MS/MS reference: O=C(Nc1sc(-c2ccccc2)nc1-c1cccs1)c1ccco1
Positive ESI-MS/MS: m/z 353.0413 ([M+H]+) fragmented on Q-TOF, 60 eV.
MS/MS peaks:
95.0133 100
104.0501 2
121.0113 9
122.0069 11
126.9678 6
127.9750 5
135.0267 3
153.9789 4
154.9625 2
178.9992 2
CCS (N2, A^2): 180.7
